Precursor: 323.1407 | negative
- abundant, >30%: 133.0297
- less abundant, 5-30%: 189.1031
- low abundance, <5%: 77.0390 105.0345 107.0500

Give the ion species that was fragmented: [M-H]-
Q: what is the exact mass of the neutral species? 324.1474
Formulas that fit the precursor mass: C14H23F3N2OS (-1.1 ppm), C19H20N2O3 (+1.8 ppm), C13H25ClN2O5 (+8.6 ppm); 41 CHNOPSFCl formulas within 10 ppm
Neutral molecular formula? C19H20N2O3
Note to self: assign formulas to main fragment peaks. 189.1031 C11H13N2O-, 133.0297 C8H5O2-, 77.0390 C6H5-
Connectivity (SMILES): Cc1ccccc1C1C(=O)NCCN1C(=O)Cc1cccc(O)c1
Instrument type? Bruker timsTOF Pro 2
Energy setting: 40 eV
CCS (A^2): 181.5
